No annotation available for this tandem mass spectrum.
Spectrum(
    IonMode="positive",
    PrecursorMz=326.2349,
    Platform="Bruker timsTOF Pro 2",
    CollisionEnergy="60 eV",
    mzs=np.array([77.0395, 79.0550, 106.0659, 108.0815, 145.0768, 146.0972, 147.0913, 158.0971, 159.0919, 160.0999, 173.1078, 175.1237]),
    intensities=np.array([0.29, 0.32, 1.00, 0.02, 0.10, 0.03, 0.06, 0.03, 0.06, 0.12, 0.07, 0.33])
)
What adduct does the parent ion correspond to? [M+H]+
Which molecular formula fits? C19H27N5
Predicted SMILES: Cc1ccc(CNc2ccnc(C(C)(C)C)n2)c(N2CCCC2)n1
